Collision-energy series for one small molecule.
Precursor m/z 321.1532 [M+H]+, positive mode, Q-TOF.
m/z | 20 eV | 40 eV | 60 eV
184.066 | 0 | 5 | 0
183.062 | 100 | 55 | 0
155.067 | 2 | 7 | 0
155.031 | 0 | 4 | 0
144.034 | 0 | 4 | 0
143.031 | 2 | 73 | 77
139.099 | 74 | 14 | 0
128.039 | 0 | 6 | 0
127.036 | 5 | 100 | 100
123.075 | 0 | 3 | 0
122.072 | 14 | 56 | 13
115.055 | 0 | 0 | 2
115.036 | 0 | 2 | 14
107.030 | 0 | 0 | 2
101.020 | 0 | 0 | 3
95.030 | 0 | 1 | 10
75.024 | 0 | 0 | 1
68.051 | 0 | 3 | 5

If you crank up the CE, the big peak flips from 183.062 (C10H9F2O+) to 127.036 (C7H5F2+).
Q: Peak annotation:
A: 183.062 C10H9F2O+; 143.031 C7H5F2O+; 127.036 C7H5F2+; 115.036 C6H5F2+
Q: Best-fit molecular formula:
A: C16H18F2N4O
Q: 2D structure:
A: Fc1cc(F)c2c(c1)OCCCC2NCc1nc(C2CC2)n[nH]1
